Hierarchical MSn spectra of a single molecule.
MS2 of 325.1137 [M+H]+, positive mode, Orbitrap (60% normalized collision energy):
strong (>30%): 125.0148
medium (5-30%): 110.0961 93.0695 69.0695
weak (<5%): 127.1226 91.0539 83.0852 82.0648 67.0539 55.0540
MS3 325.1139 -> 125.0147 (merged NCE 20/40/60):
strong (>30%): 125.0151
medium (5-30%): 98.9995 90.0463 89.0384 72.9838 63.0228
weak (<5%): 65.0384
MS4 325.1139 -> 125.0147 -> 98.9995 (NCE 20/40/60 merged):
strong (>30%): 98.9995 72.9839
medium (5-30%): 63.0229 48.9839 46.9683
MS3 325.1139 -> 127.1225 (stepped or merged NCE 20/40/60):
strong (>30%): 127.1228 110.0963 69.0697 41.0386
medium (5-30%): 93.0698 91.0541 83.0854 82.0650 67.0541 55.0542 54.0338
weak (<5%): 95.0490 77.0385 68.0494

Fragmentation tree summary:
C16H22ClN2OS+ -(C9H16N2OS)-> C7H6Cl+ -(C2H2)-> C5H4Cl+
C16H22ClN2OS+ -(C9H7ClOS)-> C7H15N2+
{"formula": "C16H21ClN2OS", "smiles": "O=C(CSCc1ccccc1Cl)NN=C1CCCCCC1"}
